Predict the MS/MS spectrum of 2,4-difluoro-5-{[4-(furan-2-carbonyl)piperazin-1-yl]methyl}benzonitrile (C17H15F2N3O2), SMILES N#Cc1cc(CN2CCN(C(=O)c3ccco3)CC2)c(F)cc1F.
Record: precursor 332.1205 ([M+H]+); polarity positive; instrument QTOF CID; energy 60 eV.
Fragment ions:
95.0133 | 1.00 = C5H3O2+
101.0199 | 0.02
125.0202 | 0.27 = C7H3F2+
126.0172 | 0.05
132.0251 | 0.05
152.0311 | 0.71 = C8H4F2N+
